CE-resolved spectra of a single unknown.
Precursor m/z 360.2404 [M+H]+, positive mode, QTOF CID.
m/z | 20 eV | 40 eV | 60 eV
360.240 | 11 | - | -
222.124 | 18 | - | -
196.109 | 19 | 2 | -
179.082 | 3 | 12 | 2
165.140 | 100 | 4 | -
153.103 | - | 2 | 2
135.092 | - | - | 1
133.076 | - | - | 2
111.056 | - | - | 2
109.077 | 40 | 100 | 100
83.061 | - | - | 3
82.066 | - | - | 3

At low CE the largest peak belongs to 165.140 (C10H17N2+); by high CE, 109.077 (C6H9N2+) is largest.
Determine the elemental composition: C19H29N5O2. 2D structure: Cc1nn(C(C)(C)C)cc1C(C)NC(=O)C1CCOC1c1nccn1C.
